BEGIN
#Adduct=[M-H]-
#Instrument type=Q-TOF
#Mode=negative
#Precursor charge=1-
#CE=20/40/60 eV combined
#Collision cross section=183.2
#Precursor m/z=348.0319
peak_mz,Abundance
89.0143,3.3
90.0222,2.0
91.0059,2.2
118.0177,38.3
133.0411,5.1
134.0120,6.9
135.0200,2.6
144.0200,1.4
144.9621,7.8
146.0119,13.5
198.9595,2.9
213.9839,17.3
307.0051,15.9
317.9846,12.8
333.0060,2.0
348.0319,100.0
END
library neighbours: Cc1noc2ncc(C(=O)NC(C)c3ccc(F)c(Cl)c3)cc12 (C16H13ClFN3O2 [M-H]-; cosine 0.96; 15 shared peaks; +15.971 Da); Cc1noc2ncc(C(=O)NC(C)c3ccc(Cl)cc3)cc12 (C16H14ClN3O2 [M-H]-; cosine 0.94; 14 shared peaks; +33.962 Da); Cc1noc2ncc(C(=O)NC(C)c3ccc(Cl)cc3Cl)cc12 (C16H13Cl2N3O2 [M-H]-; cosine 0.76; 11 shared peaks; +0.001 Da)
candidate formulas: C9H17FNO8PS (-1.4 ppm), C16H13Cl2N3O2 (+2.0 ppm), C17H16ClNOS2 (+8.6 ppm); 118 CHNOPSFCl formulas within 10 ppm
formula: C16H13Cl2N3O2
precursor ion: C16H12Cl2N3O2-
rdbe: 11
smiles: Cc1noc2ncc(C(=O)NC(C)c3ccc(Cl)c(Cl)c3)cc12
